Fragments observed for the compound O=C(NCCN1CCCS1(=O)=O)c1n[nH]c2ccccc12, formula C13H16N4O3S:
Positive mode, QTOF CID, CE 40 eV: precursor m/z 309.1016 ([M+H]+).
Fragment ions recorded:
strong (>30%): 145.0401 [C8H5N2O+] 144.0561 [C8H6N3+]
medium (5-30%): 148.0431 [C5H10NO2S+] 188.0822 [C10H10N3O+] 165.0698 117.0455 [C7H5N2+]
weak (<5%): 90.0343 84.0812 [C5H10N+]
CCS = 165.3
